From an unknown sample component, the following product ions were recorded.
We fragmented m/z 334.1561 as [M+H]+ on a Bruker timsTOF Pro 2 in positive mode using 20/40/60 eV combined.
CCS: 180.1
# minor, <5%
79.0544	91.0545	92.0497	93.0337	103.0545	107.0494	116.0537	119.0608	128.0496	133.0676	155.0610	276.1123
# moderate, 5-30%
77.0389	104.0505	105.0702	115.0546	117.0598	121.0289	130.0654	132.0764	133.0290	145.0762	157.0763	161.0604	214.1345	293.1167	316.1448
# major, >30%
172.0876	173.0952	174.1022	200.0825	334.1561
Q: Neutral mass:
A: 333.1477
Q: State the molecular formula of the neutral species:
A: C20H19N3O2
Q: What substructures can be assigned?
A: amide, benzene ring, pyrazole
Q: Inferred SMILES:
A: c1(C)cn(-c2ccccc2)nc1NC(=O)c1ccccc1OCC=C
